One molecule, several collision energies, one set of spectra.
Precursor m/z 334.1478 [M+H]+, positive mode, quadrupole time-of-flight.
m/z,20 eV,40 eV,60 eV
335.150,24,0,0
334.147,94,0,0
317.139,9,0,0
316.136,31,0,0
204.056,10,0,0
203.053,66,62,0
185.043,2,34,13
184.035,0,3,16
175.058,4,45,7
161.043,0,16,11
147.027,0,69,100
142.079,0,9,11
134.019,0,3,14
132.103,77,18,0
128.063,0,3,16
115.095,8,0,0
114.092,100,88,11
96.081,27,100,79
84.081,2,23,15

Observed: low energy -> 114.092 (C6H12NO+) base peak; high energy -> 147.027 (C9H7S+) base peak.
1. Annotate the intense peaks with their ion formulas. 316.136 C18H22NO2S+, 203.053 C12H11OS+, 185.043 C12H9S+, 184.035 C12H8S+, 175.058 C11H11S+, 161.043 C10H9S+, 147.027 C9H7S+, 134.019 C8H6S+
2. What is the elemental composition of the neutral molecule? C18H23NO3S
3. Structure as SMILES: O=C(CCCc1csc2ccccc12)N1CCCC(O)(CO)C1
